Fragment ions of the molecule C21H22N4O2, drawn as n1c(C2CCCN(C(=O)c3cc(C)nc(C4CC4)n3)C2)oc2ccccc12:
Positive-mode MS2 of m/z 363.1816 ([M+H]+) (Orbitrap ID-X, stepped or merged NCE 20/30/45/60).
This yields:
>30% | 186.091 363.181
5-30% | 133.076 178.098 158.060 186.055 171.068 94.065 68.049 135.092 158.096 160.076
